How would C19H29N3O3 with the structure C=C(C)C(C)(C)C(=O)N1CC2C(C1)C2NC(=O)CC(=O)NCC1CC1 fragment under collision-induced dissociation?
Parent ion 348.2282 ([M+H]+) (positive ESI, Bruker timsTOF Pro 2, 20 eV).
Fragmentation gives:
strong (>30%): 125.0713 140.0710 221.1289 264.1346 348.2288
medium (5-30%): 82.0656 85.1018 140.1074 209.1286 209.1652
weak (<5%): 80.0499 83.0859 96.0446 98.0604 122.0605 157.0980 167.0818 192.1385 238.1553
CCS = 199.2
